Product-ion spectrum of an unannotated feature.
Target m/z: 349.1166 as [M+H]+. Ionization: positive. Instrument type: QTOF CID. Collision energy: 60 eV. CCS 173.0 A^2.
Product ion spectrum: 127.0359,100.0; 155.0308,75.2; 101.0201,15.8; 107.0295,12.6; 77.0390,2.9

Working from [M+H]+: M = 349.1166 - 1.0073 = 348.1093 Da.
Elemental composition C18H15F3N2O2 (+2.2 ppm, RDBE 11), picked from 98 formulas within 10 ppm.
Main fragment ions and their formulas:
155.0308 C8H5F2O+, loss of C10H11FN2O
127.0359 C7H5F2+, loss of C11H11FN2O2
107.0295 C7H4F+, loss of C11H12F2N2O2
With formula C18H15F3N2O2, the structure that explains the spectrum is c1(C(=O)N2CCC(=O)N(C)c3cc(F)ccc32)cc(C)c(F)cc1F.
